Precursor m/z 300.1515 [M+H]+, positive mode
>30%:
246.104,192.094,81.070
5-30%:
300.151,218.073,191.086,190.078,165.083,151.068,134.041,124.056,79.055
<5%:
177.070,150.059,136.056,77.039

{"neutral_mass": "299.1434", "candidate_formulas": "C17H18FN3O (+2.8 ppm), C16H23ClFNO (-3.3 ppm), C11H20F3N3O3 (-4.9 ppm), C20H17N3 (+6.6 ppm); 24 CHNOPSFCl formulas within 10 ppm", "formula": "C17H18FN3O", "fragments": "246.104 C13H13FN3O+; 192.094 C10H11FN3+; 190.078 C10H9FN3+; 81.070 C6H9+; 79.055 C6H7+", "groups": "amide, benzene ring, imidazole, aryl fluoride", "smiles": "Cn1cnc(-c2ccc(F)cc2)c1NC(=O)C1CC=CCC1", "instrument": "Bruker timsTOF Pro 2", "collision_energy": "40 eV", "ccs": "170.6"}
